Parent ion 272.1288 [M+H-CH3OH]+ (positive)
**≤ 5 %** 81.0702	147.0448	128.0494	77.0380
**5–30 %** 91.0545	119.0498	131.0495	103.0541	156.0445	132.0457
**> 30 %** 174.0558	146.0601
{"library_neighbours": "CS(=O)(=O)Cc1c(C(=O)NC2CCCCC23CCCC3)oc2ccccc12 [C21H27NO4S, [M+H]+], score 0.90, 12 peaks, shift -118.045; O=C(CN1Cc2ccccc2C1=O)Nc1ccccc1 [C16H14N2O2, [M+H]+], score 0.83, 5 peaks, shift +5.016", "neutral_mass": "303.1471", "formula": "C17H21NO4", "smiles": "COCc1c(C(=O)NC2(C)CCOCC2)oc2ccccc12", "instrument": "Bruker timsTOF Pro 2", "collision_energy": "40 eV", "ccs": "163.9"}
